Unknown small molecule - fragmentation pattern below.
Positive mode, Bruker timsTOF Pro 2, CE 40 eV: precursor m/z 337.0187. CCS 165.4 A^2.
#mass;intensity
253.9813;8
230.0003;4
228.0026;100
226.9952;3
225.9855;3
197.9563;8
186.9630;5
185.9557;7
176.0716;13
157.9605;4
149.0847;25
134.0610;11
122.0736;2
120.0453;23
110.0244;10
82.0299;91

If [M+H]+ is correct, the neutral compound is 337.0187 - 1.0073 = 336.0114 Da.
Elemental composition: C14H13BrN2O3, +1.4 ppm, RDBE 9.
What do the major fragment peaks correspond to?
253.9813 C10H9BrNO2+, loss of C4H5NO
228.0026 C9H11BrNO+, loss of C5H3NO2
197.9563 C7H5BrNO+, loss of C7H9NO2
176.0716 C10H10NO2+, loss of C4H4BrNO
149.0847 C9H11NO+, loss of C5H3BrNO2
110.0244 C5H4NO2+, loss of C9H10BrNO
82.0299 C4H4NO+, loss of C10H10BrNO2
Substructures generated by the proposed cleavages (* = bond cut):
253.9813 *C(=O)N1CC(C)Oc2ccc(Br)cc21
228.0026 *N1CC(C)Oc2ccc(Br)cc21
176.0716 *C(=O)N1CC(C)Oc2ccc(*)cc21
149.0847 *c1ccc2c(c1)N(*)CC(C)O2
The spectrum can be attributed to 1-(6-bromo-2-methyl-3,4-dihydro-2H-1,4-benzoxazin-4-yl)-2-(1,2-oxazol-3-yl)ethan-1-one, C14H13BrN2O3, C(C(=O)N1CC(C)Oc2ccc(Br)cc21)c1ccon1.
